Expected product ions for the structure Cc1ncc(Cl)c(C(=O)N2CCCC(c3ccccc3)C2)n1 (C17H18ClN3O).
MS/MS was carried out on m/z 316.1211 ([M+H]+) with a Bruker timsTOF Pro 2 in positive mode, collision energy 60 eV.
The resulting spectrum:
- 85.979: 11%
- 91.055: 100% C7H7+
- 99.995: 40%
- 105.070: 5% C8H9+
- 115.055: 20% C9H7+
- 117.070: 15% C9H9+
- 127.006: 77% C5H4ClN2+
- 128.062: 6% C10H8+
- 129.022: 12% C5H6ClN2+
